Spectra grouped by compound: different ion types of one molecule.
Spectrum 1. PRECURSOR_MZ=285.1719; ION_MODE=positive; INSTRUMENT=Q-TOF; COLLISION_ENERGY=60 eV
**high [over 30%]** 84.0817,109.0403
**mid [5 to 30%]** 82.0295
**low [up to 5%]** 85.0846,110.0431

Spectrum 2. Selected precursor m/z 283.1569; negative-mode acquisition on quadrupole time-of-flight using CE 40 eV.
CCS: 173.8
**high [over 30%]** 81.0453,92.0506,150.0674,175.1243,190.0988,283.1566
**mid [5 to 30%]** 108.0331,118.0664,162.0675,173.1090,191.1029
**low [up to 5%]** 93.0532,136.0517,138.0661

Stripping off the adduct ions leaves 284.1646 from 285.1719 as [M+H]+; 284.1642 from 283.1569 as [M-H]-.
Formula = C16H20N4O
Fragments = from the [M-H]- precursor, 190.0988 C10H12N3O-, 175.1243 C11H15N2-, 150.0674 C7H8N3O-, 92.0506 C6H6N-, 81.0453 C4H5N2-
Smiles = c1cccc(NC2CCCN(C(=O)c3cn[nH]c3C)C2)c1
